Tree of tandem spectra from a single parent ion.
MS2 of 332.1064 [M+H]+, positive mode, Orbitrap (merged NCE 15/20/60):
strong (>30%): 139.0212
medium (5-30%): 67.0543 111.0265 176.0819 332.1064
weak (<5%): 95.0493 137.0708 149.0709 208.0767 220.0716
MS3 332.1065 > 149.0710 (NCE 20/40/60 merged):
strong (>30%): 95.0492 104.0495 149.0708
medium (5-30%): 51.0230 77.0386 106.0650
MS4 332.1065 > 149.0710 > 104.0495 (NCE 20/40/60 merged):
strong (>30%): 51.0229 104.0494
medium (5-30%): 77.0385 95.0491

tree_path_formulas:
C16H18N3O3S+ -(C8H9NO2S)-> C8H9N2O+ -(CH3NO)-> C7H6N+
{"formula": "C16H17N3O3S", "smiles": "Cc1cc(C)c(C(=O)N2CC3CC2C3c2ocnc2C(N)=O)s1"}
